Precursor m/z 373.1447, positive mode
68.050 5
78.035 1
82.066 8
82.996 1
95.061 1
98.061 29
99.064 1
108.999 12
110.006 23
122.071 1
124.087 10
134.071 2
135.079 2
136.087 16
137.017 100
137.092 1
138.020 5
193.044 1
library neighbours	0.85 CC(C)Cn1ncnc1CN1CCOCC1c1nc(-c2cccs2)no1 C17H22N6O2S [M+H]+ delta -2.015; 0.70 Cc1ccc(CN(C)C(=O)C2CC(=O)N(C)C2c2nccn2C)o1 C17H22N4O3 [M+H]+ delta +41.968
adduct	[M+H]+
neutral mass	372.1368
formula	C17H20N6O2S
smiles	Cn1c(CN2CCOCC2c2nc(-c3cccs3)no2)nnc1C1CC1
instrument	Bruker timsTOF Pro 2
collision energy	60 eV
ccs	180.3
